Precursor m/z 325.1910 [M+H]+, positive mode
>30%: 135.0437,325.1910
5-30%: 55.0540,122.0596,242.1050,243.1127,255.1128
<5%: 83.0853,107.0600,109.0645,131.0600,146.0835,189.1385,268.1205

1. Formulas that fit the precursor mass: C20H24N2O2 (-0.2 ppm), C15H27F3N2S (-3.0 ppm), C14H30Cl2N4 (-3.2 ppm), C17H25FN2O3 (-3.7 ppm); 13 CHNOPSFCl formulas within 5 ppm
2. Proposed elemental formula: C20H24N2O2
3. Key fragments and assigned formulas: 255.1128 C15H15N2O2+, 243.1127 C14H15N2O2+, 242.1050 C14H14N2O2+, 135.0437 C8H7O2+, 55.0540 C4H7+
4. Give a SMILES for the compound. COc1ccc(C(=O)Nc2ccc(N3CCCCC3C)cc2)cc1
5. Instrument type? Orbitrap ID-X
6. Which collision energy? merged NCE 20/45/60
